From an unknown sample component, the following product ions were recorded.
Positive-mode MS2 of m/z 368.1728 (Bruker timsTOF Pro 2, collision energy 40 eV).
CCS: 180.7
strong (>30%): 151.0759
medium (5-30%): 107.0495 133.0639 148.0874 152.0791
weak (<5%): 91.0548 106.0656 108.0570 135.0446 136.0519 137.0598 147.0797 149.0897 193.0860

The [M+H]+ assignment implies a neutral mass of 368.1728 - 1.0073 = 367.1655 Da.
Mass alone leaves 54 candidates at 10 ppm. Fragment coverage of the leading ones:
C16H22FN5O4 -0.2 ppm, 100%
C19H21N5O3 +3.0 ppm, 100%
C14H22ClN9O +5.3 ppm, 100%
C13H22N9O2P +5.8 ppm, 100%
Equal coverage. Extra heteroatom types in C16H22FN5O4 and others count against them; C19H21N5O3 stands (+3.0 ppm, RDBE 12).
Consistent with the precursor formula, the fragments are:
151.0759 C9H11O2+, loss of C10H11N5O
147.0797 C10H11O+, loss of C9H11N5O2
133.0639 C9H9O+, loss of C10H13N5O2
107.0495 C7H7O+, loss of C12H15N5O2; hydroxybenzyl
Rough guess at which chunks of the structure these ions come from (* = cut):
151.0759 *Cc1ccc(OC)c(OC)c1
We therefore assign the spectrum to c1(CCC(=O)Nc2cc(-n3cnnn3)ccc2C)ccc(OC)c(OC)c1, a compound of formula C19H21N5O3.
